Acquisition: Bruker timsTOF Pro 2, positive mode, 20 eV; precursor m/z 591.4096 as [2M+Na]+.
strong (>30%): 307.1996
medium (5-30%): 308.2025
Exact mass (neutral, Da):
284.2100
What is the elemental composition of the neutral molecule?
C15H28N2O3
